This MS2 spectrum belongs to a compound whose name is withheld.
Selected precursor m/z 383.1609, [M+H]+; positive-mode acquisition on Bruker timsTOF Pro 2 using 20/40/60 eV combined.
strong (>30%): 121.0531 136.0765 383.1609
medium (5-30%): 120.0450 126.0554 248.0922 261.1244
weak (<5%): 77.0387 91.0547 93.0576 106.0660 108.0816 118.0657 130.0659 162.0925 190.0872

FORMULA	C21H22N2O5
GROUPS	amide; lactam; phenol; methoxy; benzene ring
SMILES	COc1ccccc1N1CC(C(=O)N2CCOc3cc(O)ccc3C2)CC1=O
NAME	4-(8-hydroxy-2,3,4,5-tetrahydro-1,4-benzoxazepine-4-carbonyl)-1-(2-methoxyphenyl)pyrrolidin-2-one
